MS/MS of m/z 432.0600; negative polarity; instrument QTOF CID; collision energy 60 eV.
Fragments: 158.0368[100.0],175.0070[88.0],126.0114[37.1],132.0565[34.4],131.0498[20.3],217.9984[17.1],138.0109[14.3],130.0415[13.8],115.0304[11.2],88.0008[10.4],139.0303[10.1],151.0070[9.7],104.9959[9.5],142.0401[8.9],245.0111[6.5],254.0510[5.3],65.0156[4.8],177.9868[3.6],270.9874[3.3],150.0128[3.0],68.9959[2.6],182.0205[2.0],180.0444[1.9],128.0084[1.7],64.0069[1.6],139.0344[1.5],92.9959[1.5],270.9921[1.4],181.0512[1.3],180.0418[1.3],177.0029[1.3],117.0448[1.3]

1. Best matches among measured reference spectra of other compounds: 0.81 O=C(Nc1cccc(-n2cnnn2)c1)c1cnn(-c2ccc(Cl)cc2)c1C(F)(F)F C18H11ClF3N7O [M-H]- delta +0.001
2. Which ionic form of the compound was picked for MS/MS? [M-H]-
3. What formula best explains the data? C18H11ClF3N7O
4. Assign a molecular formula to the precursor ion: C18H10ClF3N7O-
5. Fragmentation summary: 175.0070 C9H4ClN2-, 139.0303 C9H3N2-, 130.0415 C7H4N3-
6. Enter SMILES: c1cc(-n2cnnn2)ccc1NC(=O)c1cnn(-c2ccc(Cl)cc2)c1C(F)(F)F
7. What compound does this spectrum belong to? 1-(4-chlorophenyl)-N-[4-(1H-1,2,3,4-tetrazol-1-yl)phenyl]-5-(trifluoromethyl)-1H-pyrazole-4-carboxamide
